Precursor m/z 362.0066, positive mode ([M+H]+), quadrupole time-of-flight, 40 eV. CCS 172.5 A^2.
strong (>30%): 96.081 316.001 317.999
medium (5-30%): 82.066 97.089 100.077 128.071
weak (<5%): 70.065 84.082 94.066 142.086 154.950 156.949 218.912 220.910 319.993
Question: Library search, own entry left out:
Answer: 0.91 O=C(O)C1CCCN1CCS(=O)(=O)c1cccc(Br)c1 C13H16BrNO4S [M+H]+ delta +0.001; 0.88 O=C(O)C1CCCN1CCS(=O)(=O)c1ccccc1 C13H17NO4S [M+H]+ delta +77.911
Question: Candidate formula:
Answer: C13H16BrNO4S
Question: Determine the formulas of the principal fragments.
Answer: 316.001 C12H15BrNO2S+; 128.071 C6H10NO2+; 97.089 C6H11N+; 96.081 C6H10N+; 82.066 C5H8N+
Question: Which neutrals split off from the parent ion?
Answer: CH2O2 (formic acid (or H2O + CO)) to 316.001
Question: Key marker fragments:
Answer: 70.065 = pyrrolinium (proline/pyrrolidine immonium)
Question: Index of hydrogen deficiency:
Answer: 6
Question: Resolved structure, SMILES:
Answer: N1(CCS(=O)(=O)c2ccc(Br)cc2)CCCC1C(=O)O
